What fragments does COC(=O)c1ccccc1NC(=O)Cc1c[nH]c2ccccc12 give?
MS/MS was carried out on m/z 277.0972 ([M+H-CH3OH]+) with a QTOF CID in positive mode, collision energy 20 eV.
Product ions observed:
DOMINANT, over 30%: 130.066
INTERMEDIATE, 5 to 30%: 249.103 277.097
MINOR, up to 5%: 259.088
CCS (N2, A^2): 160.3
